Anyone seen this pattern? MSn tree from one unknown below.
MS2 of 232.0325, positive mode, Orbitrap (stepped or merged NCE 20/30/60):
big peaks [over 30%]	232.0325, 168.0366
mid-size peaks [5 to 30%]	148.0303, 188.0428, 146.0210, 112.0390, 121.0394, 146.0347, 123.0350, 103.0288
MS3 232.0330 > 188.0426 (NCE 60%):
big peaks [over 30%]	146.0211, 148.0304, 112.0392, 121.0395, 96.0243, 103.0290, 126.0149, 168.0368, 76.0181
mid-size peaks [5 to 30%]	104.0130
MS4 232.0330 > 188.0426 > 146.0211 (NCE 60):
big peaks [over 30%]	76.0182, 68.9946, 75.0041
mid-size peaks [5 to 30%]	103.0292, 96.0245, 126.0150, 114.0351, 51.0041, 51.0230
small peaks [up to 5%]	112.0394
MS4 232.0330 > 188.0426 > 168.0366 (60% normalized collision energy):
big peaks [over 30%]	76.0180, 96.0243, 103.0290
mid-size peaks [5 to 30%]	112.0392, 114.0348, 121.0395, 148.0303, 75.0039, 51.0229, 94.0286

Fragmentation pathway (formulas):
C8H5F3N3O2+ -(CO2)-> C7H5F3N3+ -(CH2N2)-> C6H3F3N+
C8H5F3N3O2+ -(CO2)-> C7H5F3N3+ -(FH)-> C7H4F2N3+
What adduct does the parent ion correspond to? [M+H]+. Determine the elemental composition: C8H4F3N3O2. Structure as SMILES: O=C(O)c1nnc2c(C(F)(F)F)cccn12.
